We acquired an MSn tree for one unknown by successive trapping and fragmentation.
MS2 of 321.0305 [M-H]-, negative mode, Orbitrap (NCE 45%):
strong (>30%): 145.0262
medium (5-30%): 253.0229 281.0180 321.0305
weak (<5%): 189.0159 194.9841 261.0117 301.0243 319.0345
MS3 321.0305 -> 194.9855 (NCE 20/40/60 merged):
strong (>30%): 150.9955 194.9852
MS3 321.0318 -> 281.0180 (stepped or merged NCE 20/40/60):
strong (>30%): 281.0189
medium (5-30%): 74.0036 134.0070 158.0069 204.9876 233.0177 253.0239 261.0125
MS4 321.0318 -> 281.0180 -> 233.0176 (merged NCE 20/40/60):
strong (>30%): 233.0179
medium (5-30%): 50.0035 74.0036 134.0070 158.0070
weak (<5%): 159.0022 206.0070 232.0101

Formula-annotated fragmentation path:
C15H8F3N2OS- -(F2H2)-> C15H6FN2OS- -(CHFO)-> C14H5N2S-
Neutral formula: C15H9F3N2OS. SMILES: c1cccc(C(F)(F)F)c1C(=O)Nc1nc2ccccc2s1.
